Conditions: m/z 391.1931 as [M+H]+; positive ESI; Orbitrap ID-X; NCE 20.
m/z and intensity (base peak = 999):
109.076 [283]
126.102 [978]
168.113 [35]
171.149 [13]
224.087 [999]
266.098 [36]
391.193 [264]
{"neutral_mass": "390.1856", "formula": "C23H23FN4O", "fragments": "266.098 C17H13FNO+; 224.087 C15H11FN+; 168.113 C8H14N3O+; 126.102 C6H12N3+; 109.076 C6H9N2+", "smiles": "Cn1cc(CCNC(=O)CCc2c(-c3ccccc3)[nH]c3ccc(F)cc23)cn1"}
